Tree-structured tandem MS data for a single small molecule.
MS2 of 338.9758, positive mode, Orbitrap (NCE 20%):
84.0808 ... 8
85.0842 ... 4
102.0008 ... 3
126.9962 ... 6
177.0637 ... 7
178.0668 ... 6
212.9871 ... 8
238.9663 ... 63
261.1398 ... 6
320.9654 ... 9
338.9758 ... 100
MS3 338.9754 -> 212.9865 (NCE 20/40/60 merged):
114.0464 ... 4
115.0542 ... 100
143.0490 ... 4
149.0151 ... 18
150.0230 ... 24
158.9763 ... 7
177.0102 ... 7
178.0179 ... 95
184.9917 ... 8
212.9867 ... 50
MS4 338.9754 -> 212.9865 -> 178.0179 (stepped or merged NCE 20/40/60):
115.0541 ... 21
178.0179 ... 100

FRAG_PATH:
C14H9Cl2N2O2S+ -(C4H2N2OS)-> C10H7Cl2O+ -(Cl)-> C10H7ClO+
- Precursor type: [M+H]+
- Suggest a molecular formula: C14H8Cl2N2O2S
- Putative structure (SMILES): O=C(Nc1nccs1)c1ccc(-c2ccc(Cl)cc2Cl)o1
- Chemical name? 5-(2,4-dichlorophenyl)-N-(1,3-thiazol-2-yl)furan-2-carboxamide
